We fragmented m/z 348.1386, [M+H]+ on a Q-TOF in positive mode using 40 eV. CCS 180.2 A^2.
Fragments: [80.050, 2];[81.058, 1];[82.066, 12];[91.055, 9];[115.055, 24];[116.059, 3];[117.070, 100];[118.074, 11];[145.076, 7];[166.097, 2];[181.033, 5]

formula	C17H21N3O3S
smiles	Cc1noc(C2CCN(S(=O)(=O)c3ccc4c(c3)CCC4)CC2)n1
